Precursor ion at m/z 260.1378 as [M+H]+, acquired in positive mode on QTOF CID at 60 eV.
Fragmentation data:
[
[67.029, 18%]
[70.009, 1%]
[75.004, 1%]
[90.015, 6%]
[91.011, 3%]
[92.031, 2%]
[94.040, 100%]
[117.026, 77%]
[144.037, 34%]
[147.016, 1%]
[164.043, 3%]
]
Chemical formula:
C12H16F3N3
Q: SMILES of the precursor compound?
FC(F)(F)c1ccnc(NC2CCCCCC2)n1
